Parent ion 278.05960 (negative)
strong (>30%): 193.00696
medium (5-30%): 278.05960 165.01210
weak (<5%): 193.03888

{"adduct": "[M-H]-", "candidate_formulas": "C9H17ClF3NOS (-1.0 ppm), C6H16Cl2FN5O2 (+1.3 ppm), C12H13N3O3S (-3.2 ppm), C12H10F5NO (-4.9 ppm); 19 CHNOPSFCl formulas within 5 ppm", "formula": "C12H13N3O3S", "precursor_ion": "C12H12N3O3S-", "fragments": "193.00696 C8H5N2O2S-, 165.01210 C7H5N2OS-", "smiles": "CC(C)NC(=O)Nc1nc2cc3c(cc2s1)OCO3", "instrument": "Orbitrap ID-X", "collision_energy": "NCE 20%"}
